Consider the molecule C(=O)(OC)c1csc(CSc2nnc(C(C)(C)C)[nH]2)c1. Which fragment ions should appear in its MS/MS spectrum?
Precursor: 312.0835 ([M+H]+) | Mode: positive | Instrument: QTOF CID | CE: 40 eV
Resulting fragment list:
94.9959 = 2 [C5H3S+]
97.0112 = 5 [C5H5S+]
125.0063 = 55 [C6H5OS+]
155.0172 = 100 [C7H7O2S+]
CCS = 168.2
